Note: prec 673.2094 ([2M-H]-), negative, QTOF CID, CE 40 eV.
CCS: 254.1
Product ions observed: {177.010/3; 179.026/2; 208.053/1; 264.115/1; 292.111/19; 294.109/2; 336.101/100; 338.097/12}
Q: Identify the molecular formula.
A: C17H20ClNO4
Q: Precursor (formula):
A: C34H39Cl2N2O8-
Q: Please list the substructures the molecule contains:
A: carboxylic acid, amide, benzene ring, aryl chloride
Q: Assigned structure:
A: O=C(O)CN(C(=O)C1CC1c1cccc(Cl)c1)C1CCOCC1
